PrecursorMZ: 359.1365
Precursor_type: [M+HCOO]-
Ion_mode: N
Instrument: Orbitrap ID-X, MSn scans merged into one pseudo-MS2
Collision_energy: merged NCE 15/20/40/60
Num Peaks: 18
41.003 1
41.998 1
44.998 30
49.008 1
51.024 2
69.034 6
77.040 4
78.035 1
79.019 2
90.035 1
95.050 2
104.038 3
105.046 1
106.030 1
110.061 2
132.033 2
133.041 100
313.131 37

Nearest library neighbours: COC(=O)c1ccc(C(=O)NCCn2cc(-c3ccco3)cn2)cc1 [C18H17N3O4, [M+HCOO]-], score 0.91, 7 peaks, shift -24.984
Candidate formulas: C13H27FO3S2 (-0.9 ppm), C9H24ClN6O2P (-1.2 ppm), C16H18N4O3 (+1.3 ppm), C10H24Cl2N6O (-1.8 ppm); 19 CHNOPSFCl formulas within 5 ppm
Elemental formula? C16H18N4O3
Elemental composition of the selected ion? C17H19N4O5-
Q: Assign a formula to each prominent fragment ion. 313.131 C16H17N4O3-, 133.041 C7H5N2O-, 69.034 C4H5O-
Neutral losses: CH2O2 (formic acid from the adduct) to 313.131
Top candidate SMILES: Cc1noc(C)c1CC(=O)NCCn1cc(-c2ccoc2)cn1
